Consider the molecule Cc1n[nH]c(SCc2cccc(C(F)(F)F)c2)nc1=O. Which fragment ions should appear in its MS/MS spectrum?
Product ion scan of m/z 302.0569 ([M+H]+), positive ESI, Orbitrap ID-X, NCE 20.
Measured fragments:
[159.0414,100];
[282.0507,83];
[302.0568,17];
[62.0184,14]
